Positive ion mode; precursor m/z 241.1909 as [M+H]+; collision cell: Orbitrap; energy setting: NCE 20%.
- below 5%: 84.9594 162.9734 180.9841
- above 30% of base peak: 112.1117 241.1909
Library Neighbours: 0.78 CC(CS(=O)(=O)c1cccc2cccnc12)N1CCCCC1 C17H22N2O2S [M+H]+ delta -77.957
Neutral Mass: 240.1838
Formula: C13H24N2O2
Fragments: 112.1117 C7H14N+
Groups: carboxylic acid; tertiary amine; piperidine
Smiles: CCN1CCC(N2CCC(C(=O)O)CC2)CC1
